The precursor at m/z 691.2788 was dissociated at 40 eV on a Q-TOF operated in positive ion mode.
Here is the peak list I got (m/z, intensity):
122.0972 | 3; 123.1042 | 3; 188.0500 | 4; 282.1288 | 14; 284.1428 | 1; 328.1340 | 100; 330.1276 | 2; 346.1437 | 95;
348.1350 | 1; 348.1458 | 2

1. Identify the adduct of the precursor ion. [2M+H]+
2. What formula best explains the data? C14H23N3O5S
3. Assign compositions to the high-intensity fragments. 123.1042 C8H13N+
4. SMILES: CCn1cnc(S(=O)(=O)N2CCC(O)(C(C)(C)C(=O)O)CC2)c1
